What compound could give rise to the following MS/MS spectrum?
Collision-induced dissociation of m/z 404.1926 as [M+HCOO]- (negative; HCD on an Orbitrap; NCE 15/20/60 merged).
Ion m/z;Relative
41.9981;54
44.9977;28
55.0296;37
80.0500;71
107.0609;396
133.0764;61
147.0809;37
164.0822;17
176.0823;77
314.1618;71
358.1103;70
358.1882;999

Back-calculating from [M+HCOO]-, 404.1926 - 44.9982 yields a neutral mass of 359.1944 Da.
My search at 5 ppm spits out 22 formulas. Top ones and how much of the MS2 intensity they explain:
C18H33NO2S2 -2.4 ppm, 66%
C16H27F2N5S -3.1 ppm, 93%
C18H25N5O3 -3.7 ppm, 96%
Top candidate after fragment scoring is C18H25N5O3 at -3.7 ppm with RDBE 9.
Interpreting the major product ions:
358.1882 C18H24N5O3-, loss of formic acid from the adduct (CH2O2)
314.1618 C16H20N5O2-, loss of C3H6O3
176.0823 C9H10N3O-, loss of C10H16N2O4
133.0764 C8H9N2-, loss of C11H17N3O5
107.0609 C6H7N2-, loss of C13H19N3O5
80.0500 C5H6N-, loss of C14H20N4O5
41.9981 CNO-, loss of C18H26N4O4; cyanate
Verdict: Cc1noc(C2(C)CCN(C(=O)c3n[nH]c4c3CC(C)OC4C)CC2)n1 (formula C18H25N5O3).
